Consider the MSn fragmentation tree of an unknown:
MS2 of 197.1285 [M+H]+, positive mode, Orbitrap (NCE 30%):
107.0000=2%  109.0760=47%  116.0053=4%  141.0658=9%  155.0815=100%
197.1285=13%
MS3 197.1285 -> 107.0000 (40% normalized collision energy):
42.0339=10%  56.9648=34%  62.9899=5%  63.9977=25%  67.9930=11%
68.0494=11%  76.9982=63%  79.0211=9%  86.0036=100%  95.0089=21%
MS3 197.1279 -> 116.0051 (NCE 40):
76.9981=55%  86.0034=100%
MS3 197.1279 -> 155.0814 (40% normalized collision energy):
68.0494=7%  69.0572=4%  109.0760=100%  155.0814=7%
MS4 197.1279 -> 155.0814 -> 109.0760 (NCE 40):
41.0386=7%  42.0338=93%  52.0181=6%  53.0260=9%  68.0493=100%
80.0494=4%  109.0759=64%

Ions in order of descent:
C10H17N2O2+ -(C3H6)-> C7H11N2O2+ -(CH2O2)-> C6H9N2+
Question: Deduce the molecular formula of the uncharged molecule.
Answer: C10H16N2O2
Question: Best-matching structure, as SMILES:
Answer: Cc1nn(C(C)C)c(C)c1CC(=O)O
